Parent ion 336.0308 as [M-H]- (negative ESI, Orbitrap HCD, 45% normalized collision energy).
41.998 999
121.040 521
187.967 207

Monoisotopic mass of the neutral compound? 337.0385. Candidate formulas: C14H13ClN3O3P (-0.7 ppm), C8H14F3N3O4S2 (+0.9 ppm), C15H13Cl2N3O2 (-1.2 ppm), C12H17FNO3PS2 (+2.7 ppm), C13H11F4NO3S (-4.5 ppm); 49 CHNOPSFCl formulas within 5 ppm. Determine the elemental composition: C15H13Cl2N3O2. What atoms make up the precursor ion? C15H12Cl2N3O2-. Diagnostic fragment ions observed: 41.998 = cyanate. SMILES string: c1cc(C(=O)NCCNC(=O)c2ccc(Cl)c(Cl)c2)ccn1.
